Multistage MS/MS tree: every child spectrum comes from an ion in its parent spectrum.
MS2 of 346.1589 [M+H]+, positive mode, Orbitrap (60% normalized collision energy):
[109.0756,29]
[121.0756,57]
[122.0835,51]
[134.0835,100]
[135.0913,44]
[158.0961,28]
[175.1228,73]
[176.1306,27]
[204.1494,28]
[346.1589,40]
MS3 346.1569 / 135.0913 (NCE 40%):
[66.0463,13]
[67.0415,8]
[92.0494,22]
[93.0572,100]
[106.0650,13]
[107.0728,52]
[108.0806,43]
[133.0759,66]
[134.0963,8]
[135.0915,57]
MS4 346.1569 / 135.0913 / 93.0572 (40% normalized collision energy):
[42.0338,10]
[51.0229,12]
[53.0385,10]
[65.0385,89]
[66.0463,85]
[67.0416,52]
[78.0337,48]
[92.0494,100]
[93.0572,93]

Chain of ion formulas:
C18H24N3O2S+, minus C10H13NO2S gives C8H11N2+, minus C2H4N gives C6H7N+
Which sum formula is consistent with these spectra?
C18H23N3O2S
Structure, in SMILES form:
Cc1cc(N2CCC(CNS(=O)(=O)c3ccccc3)CC2)ccn1
